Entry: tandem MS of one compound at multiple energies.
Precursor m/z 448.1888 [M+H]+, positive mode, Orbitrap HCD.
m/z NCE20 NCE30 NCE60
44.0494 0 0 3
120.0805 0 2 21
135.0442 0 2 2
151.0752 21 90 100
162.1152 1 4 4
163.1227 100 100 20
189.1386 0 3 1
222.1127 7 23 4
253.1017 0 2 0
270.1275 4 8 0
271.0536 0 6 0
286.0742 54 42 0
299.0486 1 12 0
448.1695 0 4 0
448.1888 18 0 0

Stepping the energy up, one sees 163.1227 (C10H15N2+) lose its lead to 151.0752 (C9H11O2+).
fragments: 286.0742 C12H16NO5S+, 222.1127 C12H16NO3+, 163.1227 C10H15N2+, 151.0752 C9H11O2+, 120.0805 C8H10N+
formula: C22H29N3O5S
smiles: COc1ccc(CC(=O)NCCS(=O)(=O)N2CCN(c3ccccc3)CC2)cc1OC
